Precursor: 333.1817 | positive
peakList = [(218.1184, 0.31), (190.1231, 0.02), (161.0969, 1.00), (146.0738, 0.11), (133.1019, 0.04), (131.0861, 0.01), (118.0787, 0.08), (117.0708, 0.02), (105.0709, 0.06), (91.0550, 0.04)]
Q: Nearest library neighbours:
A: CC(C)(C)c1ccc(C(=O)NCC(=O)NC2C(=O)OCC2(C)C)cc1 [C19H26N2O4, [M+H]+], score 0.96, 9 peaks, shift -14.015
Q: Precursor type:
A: [M+H]+
Q: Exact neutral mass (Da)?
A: 332.1736
Q: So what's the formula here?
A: C18H24N2O4
Q: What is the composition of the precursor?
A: C18H25N2O4+
Q: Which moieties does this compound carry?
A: lactone; amide; benzene ring
Q: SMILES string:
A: CC1CC(NC(=O)CNC(=O)c2ccc(C(C)(C)C)cc2)C(=O)O1
Q: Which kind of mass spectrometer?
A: Bruker timsTOF Pro 2
Q: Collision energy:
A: 20/40/60 eV combined
Q: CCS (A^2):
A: 191.1
